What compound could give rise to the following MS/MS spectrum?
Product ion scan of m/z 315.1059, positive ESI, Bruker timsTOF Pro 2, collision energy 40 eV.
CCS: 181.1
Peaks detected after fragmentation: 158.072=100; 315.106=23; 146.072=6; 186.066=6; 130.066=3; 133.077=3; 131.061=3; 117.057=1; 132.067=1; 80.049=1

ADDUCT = [M+H]+
NEUTRAL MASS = 314.0979
FRAGMENTS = 186.066 C10H8N3O+, 158.072 C9H8N3+, 146.072 C8H8N3+
FORMULA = C16H12F2N4O
SMILES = O=C(Cn1nccc1-c1ccncc1)Nc1ccc(F)c(F)c1
